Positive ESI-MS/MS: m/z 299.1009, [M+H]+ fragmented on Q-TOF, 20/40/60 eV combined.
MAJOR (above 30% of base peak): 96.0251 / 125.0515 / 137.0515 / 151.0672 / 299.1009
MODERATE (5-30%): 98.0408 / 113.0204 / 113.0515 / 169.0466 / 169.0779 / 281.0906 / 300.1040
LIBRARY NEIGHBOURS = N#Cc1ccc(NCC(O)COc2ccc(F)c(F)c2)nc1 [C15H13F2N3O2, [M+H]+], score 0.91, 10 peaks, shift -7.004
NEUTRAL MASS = 298.0929
FORMULA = C14H13F3N2O2
NEUTRAL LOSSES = H2O (water) to 281.0906
NAME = 1-(3,4-difluorophenoxy)-3-[(5-fluoropyridin-2-yl)amino]propan-2-ol
SMILES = OC(CNc1ccc(F)cn1)COc1ccc(F)c(F)c1
